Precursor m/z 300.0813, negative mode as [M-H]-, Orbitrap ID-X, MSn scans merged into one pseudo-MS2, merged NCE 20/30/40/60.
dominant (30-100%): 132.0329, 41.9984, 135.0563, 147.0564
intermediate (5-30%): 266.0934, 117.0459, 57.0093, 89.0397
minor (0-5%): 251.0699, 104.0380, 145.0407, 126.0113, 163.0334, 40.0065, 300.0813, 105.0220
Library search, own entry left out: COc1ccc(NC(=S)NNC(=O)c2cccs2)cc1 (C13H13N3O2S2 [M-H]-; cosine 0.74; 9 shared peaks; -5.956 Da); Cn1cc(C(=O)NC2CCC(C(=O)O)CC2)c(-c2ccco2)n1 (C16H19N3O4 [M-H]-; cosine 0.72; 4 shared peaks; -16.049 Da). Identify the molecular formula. C15H15N3O2S. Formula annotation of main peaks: 135.0563 C7H7N2O-, 117.0459 C7H5N2-, 89.0397 C7H5-, 57.0093 CHN2O-, 41.9984 CNO-. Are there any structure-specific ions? 41.9984 = cyanate. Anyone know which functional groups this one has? amide, methoxy, aniline nitrogen, benzene ring. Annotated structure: COc1ccccc1NC(=S)NNC(=O)c1ccccc1.
